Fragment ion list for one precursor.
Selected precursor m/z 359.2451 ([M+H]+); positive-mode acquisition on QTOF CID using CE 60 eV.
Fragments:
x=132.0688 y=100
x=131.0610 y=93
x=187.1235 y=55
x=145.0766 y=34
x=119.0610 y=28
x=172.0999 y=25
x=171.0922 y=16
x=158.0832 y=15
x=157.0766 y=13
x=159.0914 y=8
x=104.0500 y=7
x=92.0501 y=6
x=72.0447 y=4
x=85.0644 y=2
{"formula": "C20H30N4O2", "smiles": "CCC(C)C(NC(=O)CCNC(=O)C(C)(C)C)c1nc2ccccc2[nH]1"}
